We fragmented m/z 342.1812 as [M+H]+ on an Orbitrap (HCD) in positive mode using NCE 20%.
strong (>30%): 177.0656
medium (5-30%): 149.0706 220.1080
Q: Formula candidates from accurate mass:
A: C19H23N3O3 (-0.1 ppm), C17H25F2N3S (+0.6 ppm), C11H27N5O5S (+1.9 ppm), C12H29ClN5O2P (-2.4 ppm), C17H28NO4P (-4.9 ppm); 20 CHNOPSFCl formulas within 5 ppm
Q: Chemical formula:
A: C19H23N3O3
Q: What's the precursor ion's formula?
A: C19H24N3O3+
Q: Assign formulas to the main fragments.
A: 220.1080 C11H14N3O2+; 177.0656 C9H9N2O2+; 149.0706 C8H9N2O+
Q: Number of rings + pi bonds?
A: 10
Q: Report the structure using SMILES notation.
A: Cc1cc(C)cc(OCCNC(=O)Cn2nc(C3CC3)ccc2=O)c1
